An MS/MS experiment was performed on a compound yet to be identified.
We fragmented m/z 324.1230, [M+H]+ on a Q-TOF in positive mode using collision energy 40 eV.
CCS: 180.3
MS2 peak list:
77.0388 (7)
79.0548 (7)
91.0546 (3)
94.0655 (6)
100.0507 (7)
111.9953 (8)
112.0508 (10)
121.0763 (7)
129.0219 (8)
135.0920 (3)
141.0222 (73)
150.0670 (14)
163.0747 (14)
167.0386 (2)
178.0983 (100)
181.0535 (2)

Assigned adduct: [M+H]+. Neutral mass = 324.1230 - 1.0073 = 323.1157 Da.
Accurate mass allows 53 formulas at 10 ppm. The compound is C14H18ClN5O2 (+2.5 ppm, 8 rings plus double bonds).
Reading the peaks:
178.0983 C9H12N3O+, loss of C5H7ClN2O
150.0670 C7H8N3O+, loss of C7H11ClN2O
141.0222 C6H6ClN2+, loss of C8H13N3O2
129.0219 C5H6ClN2+, loss of C9H13N3O2
112.0508 C4H6N3O+, loss of C10H13ClN2O
The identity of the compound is Cn1c(C2CC(O)C(CNc3ccc(Cl)cn3)C2)n[nH]c1=O, formula C14H18ClN5O2.
